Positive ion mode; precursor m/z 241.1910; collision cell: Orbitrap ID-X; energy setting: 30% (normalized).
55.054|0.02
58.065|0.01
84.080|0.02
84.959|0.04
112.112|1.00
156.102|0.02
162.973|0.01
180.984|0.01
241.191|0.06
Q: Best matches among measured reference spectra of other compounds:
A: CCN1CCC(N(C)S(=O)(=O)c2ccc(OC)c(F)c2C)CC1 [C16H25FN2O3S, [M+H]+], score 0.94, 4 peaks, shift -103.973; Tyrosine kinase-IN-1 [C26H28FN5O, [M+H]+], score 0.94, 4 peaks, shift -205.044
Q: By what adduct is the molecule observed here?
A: [M+H]+
Q: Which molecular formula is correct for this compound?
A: C13H24N2O2
Q: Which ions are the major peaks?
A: 112.112 C7H14N+
Q: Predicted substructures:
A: carboxylic acid, tertiary amine, piperidine
Q: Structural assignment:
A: CCN1CCC(N2CCC(C(=O)O)CC2)CC1
